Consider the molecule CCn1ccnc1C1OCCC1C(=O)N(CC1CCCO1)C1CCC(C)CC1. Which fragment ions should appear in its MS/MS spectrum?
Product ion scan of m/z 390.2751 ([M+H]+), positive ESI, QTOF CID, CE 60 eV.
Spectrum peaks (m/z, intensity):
High (above 30% of base peak): 97.029 / 121.077 / 123.056 / 125.071 / 137.108 / 149.108 / 167.119 / 193.098.
CCS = 195.1
